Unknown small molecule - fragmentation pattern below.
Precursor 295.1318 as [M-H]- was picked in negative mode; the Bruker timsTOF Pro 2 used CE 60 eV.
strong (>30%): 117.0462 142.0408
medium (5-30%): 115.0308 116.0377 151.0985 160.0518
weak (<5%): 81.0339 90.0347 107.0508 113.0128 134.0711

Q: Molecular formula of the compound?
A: C15H16N6O
Q: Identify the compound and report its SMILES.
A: O=C(c1cccc2[nH]cnc12)N1CCCCC1c1nc[nH]n1
Q: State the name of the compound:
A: 4-[2-(1H-1,2,4-triazol-3-yl)piperidine-1-carbonyl]-1H-1,3-benzodiazole
